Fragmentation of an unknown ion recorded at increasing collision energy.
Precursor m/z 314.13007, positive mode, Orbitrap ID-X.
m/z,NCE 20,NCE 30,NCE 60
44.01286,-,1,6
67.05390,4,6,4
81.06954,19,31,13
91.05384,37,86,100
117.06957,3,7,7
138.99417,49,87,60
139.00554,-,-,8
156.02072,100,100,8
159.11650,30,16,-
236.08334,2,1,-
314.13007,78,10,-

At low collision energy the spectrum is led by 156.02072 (C7H7ClNO+); at high energy, 91.05384 (C7H7+) takes over.
Fragmented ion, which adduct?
[M+H]+
What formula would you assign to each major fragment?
159.11650 C12H15+, 156.02072 C7H7ClNO+, 138.99417 C7H4ClO+, 91.05384 C7H7+, 81.06954 C6H9+
Molecular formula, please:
C19H20ClNO
Molecular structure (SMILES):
O=C(NCC1(c2ccccc2)CCCC1)c1ccc(Cl)cc1
